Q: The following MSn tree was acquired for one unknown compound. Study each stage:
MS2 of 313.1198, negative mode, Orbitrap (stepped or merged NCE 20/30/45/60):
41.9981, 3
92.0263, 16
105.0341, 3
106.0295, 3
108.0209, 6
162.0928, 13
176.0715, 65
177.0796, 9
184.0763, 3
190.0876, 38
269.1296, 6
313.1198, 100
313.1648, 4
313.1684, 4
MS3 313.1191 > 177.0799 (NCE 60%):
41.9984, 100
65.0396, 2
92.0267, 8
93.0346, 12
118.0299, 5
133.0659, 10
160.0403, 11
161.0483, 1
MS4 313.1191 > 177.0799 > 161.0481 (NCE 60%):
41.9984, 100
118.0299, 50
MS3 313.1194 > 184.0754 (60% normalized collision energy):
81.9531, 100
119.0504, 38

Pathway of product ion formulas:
C17H17N2O4- -(C7H6NO2)-> C10H11NO2- -(CH4)-> C9H7NO2-
C17H17N2O4- -(C5H7NO3)-> C12H10NO-
{"adduct": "[M-H]-", "formula": "C17H18N2O4", "smiles": "N(C(=O)c1cccc(OCc2cccnc2)c1)C(C)(C)C(=O)O", "name": "2-methyl-2-({3-[(pyridin-3-yl)methoxy]phenyl}formamido)propanoic acid"}
